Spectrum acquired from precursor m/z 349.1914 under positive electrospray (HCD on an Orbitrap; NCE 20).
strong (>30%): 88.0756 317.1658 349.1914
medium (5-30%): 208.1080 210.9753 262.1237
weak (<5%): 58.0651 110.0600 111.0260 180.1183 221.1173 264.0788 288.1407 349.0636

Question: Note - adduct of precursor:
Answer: [M+H]+
Question: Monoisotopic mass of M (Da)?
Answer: 348.1849
Question: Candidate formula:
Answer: C19H25FN2O3
Question: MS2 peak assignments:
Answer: 317.1658 C18H22FN2O2+; 262.1237 C15H17FNO2+; 88.0756 C4H10NO+
Question: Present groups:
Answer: amide; lactam; methoxy; benzene ring; pyrrolidine; aryl fluoride
Question: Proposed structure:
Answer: COCCN1CC(C(=O)N2CCCC2Cc2cccc(F)c2)CC1=O
